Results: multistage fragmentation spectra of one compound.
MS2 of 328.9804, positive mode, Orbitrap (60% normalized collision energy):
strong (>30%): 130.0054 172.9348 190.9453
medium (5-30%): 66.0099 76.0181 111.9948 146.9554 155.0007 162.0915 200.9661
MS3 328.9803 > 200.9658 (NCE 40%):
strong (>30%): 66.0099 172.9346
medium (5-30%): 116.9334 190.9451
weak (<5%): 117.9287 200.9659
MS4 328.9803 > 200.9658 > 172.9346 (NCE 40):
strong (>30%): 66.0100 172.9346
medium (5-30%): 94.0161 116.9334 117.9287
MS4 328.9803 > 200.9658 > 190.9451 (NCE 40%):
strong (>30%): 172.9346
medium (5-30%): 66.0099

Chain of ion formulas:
C11H11BrClN4O+ -(C5H5ClN2)-> C6H6BrN2O+ -(C2H4)-> C4H2BrN2O+
ADDUCT: [M+H]+
FORMULA: C11H10BrClN4O
SMILES: Brc1cnn(CC)c1C(=O)Nc1ccc(Cl)cn1
